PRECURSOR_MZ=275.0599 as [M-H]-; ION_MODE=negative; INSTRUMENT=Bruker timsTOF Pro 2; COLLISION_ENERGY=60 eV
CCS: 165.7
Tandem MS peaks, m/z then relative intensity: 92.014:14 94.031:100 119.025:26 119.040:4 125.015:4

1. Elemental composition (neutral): C14H13ClN2O2
2. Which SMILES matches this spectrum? O=C(NCCc1ccc(Cl)cc1)c1cccnc1O
3. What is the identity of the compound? N-[2-(4-chlorophenyl)ethyl]-2-hydroxypyridine-3-carboxamide
